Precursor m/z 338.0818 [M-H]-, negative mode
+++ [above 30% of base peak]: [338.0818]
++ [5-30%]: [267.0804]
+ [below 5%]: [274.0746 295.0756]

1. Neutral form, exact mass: 339.0889
2. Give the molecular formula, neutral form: C14H17N3O5S
3. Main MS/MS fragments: 267.0804 C12H15N2O3S-
4. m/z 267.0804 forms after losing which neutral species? C2HNO2
5. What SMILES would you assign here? CN(C)S(=O)(=O)c1ccc(C(=O)NC2CCC(=O)NC2=O)cc1
6. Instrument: Orbitrap ID-X
7. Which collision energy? NCE 20
